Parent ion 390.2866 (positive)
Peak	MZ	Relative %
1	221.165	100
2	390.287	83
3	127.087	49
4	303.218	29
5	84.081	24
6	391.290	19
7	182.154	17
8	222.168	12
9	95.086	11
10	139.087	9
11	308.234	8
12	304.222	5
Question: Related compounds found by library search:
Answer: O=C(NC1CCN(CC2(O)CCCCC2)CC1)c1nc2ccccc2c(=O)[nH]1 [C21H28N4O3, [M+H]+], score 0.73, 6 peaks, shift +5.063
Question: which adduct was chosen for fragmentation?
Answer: [M+H]+
Question: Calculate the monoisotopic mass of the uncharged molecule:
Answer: 389.2791
Question: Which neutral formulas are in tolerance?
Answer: C21H35N5O2 (+0.6 ppm), C21H43NOS2 (+1.8 ppm), C21H40FNO2S (+7.6 ppm), C18H39N5O2S (-8.0 ppm), C16H33F2N9 (-8.7 ppm); 14 CHNOPSFCl formulas within 10 ppm
Question: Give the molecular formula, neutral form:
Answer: C21H35N5O2
Question: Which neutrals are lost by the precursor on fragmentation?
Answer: C4H9NO (morpholine) to 303.218
Question: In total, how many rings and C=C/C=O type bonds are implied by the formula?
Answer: 7
Question: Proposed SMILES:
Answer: Cc1nccn1CC1CCCN1C(=O)NCC1(N2CCOCC2)CCCCC1
Question: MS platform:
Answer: Bruker timsTOF Pro 2
Question: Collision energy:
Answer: 20/40/60 eV combined
Question: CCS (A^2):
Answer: 188.6
